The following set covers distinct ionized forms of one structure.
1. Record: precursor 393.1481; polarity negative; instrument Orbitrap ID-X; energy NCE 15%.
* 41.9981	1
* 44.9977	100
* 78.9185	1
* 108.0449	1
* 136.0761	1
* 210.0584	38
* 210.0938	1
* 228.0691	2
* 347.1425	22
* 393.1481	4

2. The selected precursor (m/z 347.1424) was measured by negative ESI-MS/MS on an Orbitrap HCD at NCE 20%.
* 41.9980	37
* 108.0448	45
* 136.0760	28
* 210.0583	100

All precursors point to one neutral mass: 348.1499 from 393.1481 as [M+HCOO]-; 348.1497 from 347.1424 as [M-H]-.
FORMULA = C18H24N2O3S
FRAGMENTS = from the [M+HCOO]- precursor, 347.1425 C18H23N2O3S-; 210.0584 C10H12NO2S-
SMILES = CCOc1ccccc1NC(=O)NCCC(CCO)c1cccs1
